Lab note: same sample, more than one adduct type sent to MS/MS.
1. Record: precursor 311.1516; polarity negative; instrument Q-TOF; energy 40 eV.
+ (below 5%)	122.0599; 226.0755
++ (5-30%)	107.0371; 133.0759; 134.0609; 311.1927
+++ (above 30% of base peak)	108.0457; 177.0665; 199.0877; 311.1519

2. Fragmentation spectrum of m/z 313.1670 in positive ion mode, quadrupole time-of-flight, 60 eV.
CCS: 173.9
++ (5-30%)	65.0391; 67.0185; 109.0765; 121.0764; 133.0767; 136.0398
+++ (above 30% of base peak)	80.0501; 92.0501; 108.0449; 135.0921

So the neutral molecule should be 312.1589 from 311.1516 as [M-H]-, 312.1597 from 313.1670 as [M+H]+.
What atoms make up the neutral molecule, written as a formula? C17H20N4O2. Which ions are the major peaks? from the [M-H]- precursor, 177.0665 C9H9N2O2-; 133.0759 C8H9N2-; 122.0599 C7H8NO-; 108.0457 C6H6NO-. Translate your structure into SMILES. c1c(C(=O)N2CCN(c3cc(C)ccn3)CC2)cc(O)nc1C. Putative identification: 6-methyl-4-[4-(4-methylpyridin-2-yl)piperazine-1-carbonyl]pyridin-2-ol.
